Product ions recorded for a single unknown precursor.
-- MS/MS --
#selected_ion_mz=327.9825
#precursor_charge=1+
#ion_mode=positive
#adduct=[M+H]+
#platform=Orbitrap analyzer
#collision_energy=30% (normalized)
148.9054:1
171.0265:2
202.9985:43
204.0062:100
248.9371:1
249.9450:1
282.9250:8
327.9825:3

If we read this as [M+H]+, the neutral should be 327.9825 - 1.0073 = 326.9752 Da.
Allowing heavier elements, C13H14BrNS2 fits at +0.4 ppm (RDBE 7).
Formulas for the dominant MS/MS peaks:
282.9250 C11H8BrS2+, loss of dimethylamine or ethylamine (C2H7N)
204.0062 C11H8S2+, loss of C2H7BrN
202.9985 C11H7S2+, loss of C2H8BrN
Substructure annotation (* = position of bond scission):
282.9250 *Cc1ccccc1Sc1ccc(Br)s1
204.0062 *Cc1ccccc1Sc1ccc(*)s1
202.9985 *Cc1ccccc1Sc1ccc(*)s1
Verdict: CN(C)Cc1ccccc1Sc1ccc(Br)s1 (formula C13H14BrNS2).
